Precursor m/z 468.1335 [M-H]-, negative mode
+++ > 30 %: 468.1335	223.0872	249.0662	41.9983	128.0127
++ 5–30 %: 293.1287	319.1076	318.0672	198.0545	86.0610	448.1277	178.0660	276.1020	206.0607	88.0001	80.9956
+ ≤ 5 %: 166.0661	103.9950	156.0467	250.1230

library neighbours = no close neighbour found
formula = C22H20F5N3O3
fragments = 448.1277 C22H18F4N3O3-, 198.0545 C7H8F4NO-, 128.0127 C3H2F4N-, 86.0610 C4H8NO-, 41.9983 CNO-
smiles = CC(C)(C(=O)NCC(F)(F)C(F)(F)F)C(=O)NC1C(=O)Nc2ccccc2-c2ccccc21
instrument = Orbitrap ID-X, MSn scans merged into one pseudo-MS2
collision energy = NCE 20/30/40/60 merged
